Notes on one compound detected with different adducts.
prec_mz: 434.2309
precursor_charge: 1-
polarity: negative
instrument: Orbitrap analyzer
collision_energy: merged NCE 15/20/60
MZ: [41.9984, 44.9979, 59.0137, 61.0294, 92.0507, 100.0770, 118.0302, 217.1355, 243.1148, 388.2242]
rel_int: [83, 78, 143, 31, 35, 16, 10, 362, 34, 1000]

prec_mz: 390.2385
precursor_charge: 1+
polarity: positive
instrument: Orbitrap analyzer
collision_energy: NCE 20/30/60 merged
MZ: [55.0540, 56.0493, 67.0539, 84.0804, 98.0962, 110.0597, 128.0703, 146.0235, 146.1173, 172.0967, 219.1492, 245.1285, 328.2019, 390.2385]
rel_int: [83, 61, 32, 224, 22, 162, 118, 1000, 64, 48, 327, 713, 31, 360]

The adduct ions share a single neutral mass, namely 389.2327 from 434.2309 as [M+HCOO]-, 389.2312 from 390.2385 as [M+H]+.
What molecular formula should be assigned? C21H31N3O4
Which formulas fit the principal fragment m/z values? from the [M+HCOO]- precursor, 388.2242 C21H30N3O4-; 217.1355 C13H17N2O-; 92.0507 C6H6N-; 59.0137 C2H3O2-; 41.9984 CNO-
Structure, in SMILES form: O=C(Nc1ccc(C(=O)N2CCCCCC2)cc1)N1CCC(OCCO)CC1
